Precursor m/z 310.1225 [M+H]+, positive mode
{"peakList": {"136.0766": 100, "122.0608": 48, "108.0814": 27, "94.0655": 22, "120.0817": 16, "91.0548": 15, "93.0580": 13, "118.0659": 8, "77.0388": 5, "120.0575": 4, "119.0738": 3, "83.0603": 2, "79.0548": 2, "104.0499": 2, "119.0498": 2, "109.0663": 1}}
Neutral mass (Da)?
309.1147
Which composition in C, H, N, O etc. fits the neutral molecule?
C14H19N3O3S
Please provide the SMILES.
CCn1cc(S(=O)(=O)Nc2ccc(C)c(O)c2C)nc1C
What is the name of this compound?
1-ethyl-N-(3-hydroxy-2,4-dimethylphenyl)-2-methyl-1H-imidazole-4-sulfonamide
Instrument:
Bruker timsTOF Pro 2
Which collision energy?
60 eV
Collision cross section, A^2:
170.6
